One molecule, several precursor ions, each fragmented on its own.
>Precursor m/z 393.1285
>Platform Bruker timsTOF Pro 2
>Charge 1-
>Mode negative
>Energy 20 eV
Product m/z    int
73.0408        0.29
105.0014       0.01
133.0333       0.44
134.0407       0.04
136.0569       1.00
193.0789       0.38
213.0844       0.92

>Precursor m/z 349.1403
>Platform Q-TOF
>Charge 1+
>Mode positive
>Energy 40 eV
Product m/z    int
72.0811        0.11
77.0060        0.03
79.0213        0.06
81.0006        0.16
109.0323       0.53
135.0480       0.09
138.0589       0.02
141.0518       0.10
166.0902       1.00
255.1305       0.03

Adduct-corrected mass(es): 348.1303 from 393.1285 as [M+HCOO]-, 348.1330 from 349.1403 as [M+H]+.
- Formula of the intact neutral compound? C15H22F2N2O3S
- Note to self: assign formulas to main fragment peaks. from the [M+HCOO]- precursor, 213.0844 C10H11F2N2O-, 136.0569 C8H7FN-, 134.0407 C8H5FN-, 133.0333 C5H9O2S-, 73.0408 C2H5N2O-
- Structure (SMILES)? CCS(=O)(=O)CC(C)N(C)C(=O)NCCc1ccc(F)cc1F
- Can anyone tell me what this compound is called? 1-[2-(2,4-difluorophenyl)ethyl]-3-[1-(ethanesulfonyl)propan-2-yl]-3-methylurea
